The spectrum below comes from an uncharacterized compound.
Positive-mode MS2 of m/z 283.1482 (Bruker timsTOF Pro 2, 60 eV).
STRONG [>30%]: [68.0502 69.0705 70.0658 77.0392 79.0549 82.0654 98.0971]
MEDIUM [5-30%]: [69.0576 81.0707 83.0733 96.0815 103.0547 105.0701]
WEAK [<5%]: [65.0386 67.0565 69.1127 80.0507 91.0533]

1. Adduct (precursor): [M+H]+
2. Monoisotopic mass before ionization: 282.1402
3. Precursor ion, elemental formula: C14H23N2O2S+
4. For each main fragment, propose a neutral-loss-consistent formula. 98.0971 C6H12N+; 77.0392 C6H5+; 70.0658 C4H8N+; 69.0705 C5H9+; 68.0502 C4H6N+
5. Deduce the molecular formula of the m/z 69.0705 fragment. C5H9+
6. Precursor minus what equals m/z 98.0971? C8H11NO2S
7. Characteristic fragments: 77.0392 = phenyl
8. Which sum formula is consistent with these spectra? C14H22N2O2S
9. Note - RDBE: 5
10. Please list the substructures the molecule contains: secondary amine, sulfonamide, benzene ring, piperidine
11. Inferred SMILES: CCc1ccccc1S(=O)(=O)NC1CCNCC1C
